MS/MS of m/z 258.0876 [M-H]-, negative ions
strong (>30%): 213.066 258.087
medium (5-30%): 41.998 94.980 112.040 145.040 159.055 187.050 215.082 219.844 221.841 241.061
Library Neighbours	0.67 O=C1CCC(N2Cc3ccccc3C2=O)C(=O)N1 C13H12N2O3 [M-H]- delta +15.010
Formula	C13H13N3O3
Fragments	241.061 C13H9N2O3-; 215.082 C12H11N2O2-; 213.066 C12H9N2O2-; 187.050 C10H7N2O2-; 159.055 C9H7N2O-; 145.040 C8H5N2O-; 112.040 C5H6NO2-; 41.998 CNO-
Diagnostic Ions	41.998 = cyanate
Smiles	Nc1cccc2c1CN(C1CCC(=O)NC1=O)C2=O
Name	Lenalidomide
Instrument	Orbitrap ID-X
Collision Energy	NCE 30
